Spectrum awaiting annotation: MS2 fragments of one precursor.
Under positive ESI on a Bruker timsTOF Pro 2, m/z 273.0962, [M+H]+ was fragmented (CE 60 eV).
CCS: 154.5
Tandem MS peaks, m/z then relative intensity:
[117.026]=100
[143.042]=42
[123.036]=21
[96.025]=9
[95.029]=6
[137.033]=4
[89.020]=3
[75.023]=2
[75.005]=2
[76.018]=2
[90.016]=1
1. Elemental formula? C11H11F3N4O
2. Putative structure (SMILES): FC(F)(F)c1ccn(C(C)c2nc(C3CC3)no2)n1
